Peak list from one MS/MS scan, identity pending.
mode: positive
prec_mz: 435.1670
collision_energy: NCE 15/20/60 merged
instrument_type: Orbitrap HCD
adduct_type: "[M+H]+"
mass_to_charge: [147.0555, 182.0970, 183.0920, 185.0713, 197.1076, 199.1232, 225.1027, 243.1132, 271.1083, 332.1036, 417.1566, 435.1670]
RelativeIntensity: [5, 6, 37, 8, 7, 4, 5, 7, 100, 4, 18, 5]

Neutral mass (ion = [M+H]+): 435.1670 - 1.0073 = 434.1597 Da.
With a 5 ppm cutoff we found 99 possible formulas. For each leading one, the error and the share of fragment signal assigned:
C16H22N10O3S 0.0 ppm, 100%
C14H24FN8O5P +1.4 ppm, 100%
C23H22N4O5 +1.6 ppm, 100%
Tied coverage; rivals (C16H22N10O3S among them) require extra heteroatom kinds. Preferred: C23H22N4O5, +1.6 ppm, RDBE 15.
Which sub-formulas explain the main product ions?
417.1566 C23H21N4O4+, loss of water (H2O)
271.1083 C15H15N2O3+, loss of C8H8N2O2
243.1132 C14H15N2O2+, loss of C9H8N2O3
197.1076 C13H13N2+, loss of C10H10N2O5
185.0713 C11H9N2O+, loss of C12H14N2O4
183.0920 C12H11N2+, loss of C11H12N2O5
182.0970 C13H12N+, loss of C10H11N3O5
Annotation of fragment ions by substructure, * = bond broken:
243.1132 *C(*)CC1(O)c2ccccc2N2C(=O)C(C)(C)NC21
185.0713 *c1ccccc1N1C(=O)C(C)(C)NC1*
What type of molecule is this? Organoheterocyclic compounds > Diazanaphthalenes > Benzodiazines
The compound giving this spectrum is Tryptoquivaline Q, C23H22N4O5, SMILES CC1(C)NC2N(C1=O)c1ccccc1C2(O)CC(C(=O)O)n1cnc2ccccc2c1=O.
